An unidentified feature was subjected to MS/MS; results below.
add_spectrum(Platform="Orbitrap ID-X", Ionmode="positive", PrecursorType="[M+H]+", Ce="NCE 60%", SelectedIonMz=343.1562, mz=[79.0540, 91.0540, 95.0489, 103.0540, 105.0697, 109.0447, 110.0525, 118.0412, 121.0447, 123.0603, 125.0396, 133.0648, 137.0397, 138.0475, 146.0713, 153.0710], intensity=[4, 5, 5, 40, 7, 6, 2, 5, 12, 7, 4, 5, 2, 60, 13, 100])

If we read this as [M+H]+, the neutral should be 343.1562 - 1.0073 = 342.1489 Da.
formula_candidates=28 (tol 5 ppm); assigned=C18H19FN4O2; error=-0.8 ppm; rdbe=11
Consistent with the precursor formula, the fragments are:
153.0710 C9H10FO+, loss of C9H10N4O
146.0713 C8H8N3+, loss of C10H12FNO2
138.0475 C8H7FO+, loss of C10H13N4O
133.0648 C9H9O+, loss of C9H11FN4O
123.0603 C8H8F+, loss of C10H12N4O2
121.0447 C8H6F+, loss of C10H14N4O2
109.0447 C7H6F+, loss of C11H14N4O2; fluorobenzyl
105.0697 C8H9+, loss of C10H11FN4O2
103.0540 C8H7+, loss of C10H13FN4O2
Annotation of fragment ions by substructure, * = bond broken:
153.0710 *C(C)c1ccc(OC)c(F)c1
146.0713 *Cn1nc(C)c2cccnc21
133.0648 *c1cc(C(*)C)ccc1OC
123.0603 *c1ccc(C(*)C)cc1F
The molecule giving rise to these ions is COc1ccc(C(C)NC(=O)Cn2nc(C)c3cccnc32)cc1F (C18H19FN4O2).
